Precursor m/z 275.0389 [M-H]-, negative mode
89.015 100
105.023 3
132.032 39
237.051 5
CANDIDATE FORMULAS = C7H18ClN2O3PS (-0.9 ppm), C14H10ClFN2O (-1.4 ppm), C9H12F4O3S (+6.7 ppm), C7H15ClFN2O4P (+7.2 ppm); 46 CHNOPSFCl formulas within 10 ppm
FORMULA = C14H10ClFN2O
PRECURSOR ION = C14H9ClFN2O-
SMILES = Cc1ccn(Cc2ccc(F)cc2Cl)c(=O)c1C#N
NAME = 1-[(2-chloro-4-fluorophenyl)methyl]-4-methyl-2-oxo-1,2-dihydropyridine-3-carbonitrile
INSTRUMENT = Bruker timsTOF Pro 2
COLLISION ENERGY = 60 eV
CCS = 160.1
